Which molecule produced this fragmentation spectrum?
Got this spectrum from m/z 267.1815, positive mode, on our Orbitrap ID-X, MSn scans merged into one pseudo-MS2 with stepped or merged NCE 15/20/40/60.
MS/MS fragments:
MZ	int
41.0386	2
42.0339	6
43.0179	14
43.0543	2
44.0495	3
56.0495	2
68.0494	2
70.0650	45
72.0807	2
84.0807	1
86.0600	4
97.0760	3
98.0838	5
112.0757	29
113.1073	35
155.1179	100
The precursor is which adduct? [M+H]+. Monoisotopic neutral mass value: 266.1743. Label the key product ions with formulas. 155.1179 C8H15N2O+, 113.1073 C6H13N2+, 112.0757 C6H10NO+, 70.0650 C4H8N+, 43.0179 C2H3O+. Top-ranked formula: C13H22N4O2. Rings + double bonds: 5. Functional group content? amide, tertiary amine, piperazine. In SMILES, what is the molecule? CC(=O)N1CCN(C(C)c2nc(C(C)C)no2)CC1.
